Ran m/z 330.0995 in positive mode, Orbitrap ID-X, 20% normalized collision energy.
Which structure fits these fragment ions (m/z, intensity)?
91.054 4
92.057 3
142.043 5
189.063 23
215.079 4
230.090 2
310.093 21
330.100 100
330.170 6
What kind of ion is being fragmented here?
[M+H]+
Anyone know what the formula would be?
C13H14F3N5S
Give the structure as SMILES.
Cc1nsc(N2CCN(c3ccc(C(F)(F)F)cn3)CC2)n1
